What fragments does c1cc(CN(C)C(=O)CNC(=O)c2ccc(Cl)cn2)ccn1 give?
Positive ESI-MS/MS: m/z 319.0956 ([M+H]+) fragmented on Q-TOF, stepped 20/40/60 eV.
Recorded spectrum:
n;质荷比;相对强度;归属
1;319.097;32;C15H16ClN4O2+
2;197.012;26;C8H6ClN2O2+
3;169.017;100;C7H6ClN2O+
4;139.990;73;C6H3ClNO+
5;123.092;82;C7H11N2+
6;111.995;100;C5H3ClN+
7;107.061;20;C6H7N2+
8;80.050;14;C5H6N+
